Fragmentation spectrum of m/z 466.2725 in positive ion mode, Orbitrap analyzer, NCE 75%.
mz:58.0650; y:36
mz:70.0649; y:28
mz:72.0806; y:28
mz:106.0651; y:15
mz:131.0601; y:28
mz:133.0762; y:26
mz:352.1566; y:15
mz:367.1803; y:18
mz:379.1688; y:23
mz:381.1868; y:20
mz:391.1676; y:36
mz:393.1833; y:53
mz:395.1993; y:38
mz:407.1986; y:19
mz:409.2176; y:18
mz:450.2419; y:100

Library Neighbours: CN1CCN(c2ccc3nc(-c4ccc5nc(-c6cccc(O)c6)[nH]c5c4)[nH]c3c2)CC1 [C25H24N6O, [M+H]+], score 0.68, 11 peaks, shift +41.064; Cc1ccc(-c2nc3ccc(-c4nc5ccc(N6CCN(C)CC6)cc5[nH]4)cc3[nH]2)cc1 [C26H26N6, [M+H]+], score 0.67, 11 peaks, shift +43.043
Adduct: [M+H]+
Neutral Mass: 465.2641
Formula: C28H31N7
Name: Methylproamine
Smiles: Cc1cc(N(C)C)ccc1-c1nc2ccc(-c3nc4ccc(N5CCN(C)CC5)cc4[nH]3)cc2[nH]1
